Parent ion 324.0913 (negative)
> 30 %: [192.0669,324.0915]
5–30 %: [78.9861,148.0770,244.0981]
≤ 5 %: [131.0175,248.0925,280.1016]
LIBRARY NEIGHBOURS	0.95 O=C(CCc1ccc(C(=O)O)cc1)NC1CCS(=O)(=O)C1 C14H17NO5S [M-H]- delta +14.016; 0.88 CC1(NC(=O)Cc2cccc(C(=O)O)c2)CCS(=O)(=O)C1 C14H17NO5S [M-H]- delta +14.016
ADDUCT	[M-H]-
FORMULA	C15H19NO5S
NAME	4-{2-[(3-methyl-1,1-dioxo-1lambda6-thiolan-3-yl)carbamoyl]ethyl}benzoic acid
SMILES	CC1(NC(=O)CCc2ccc(C(=O)O)cc2)CCS(=O)(=O)C1
INSTRUMENT	Bruker timsTOF Pro 2
COLLISION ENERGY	20 eV
CCS	175.5
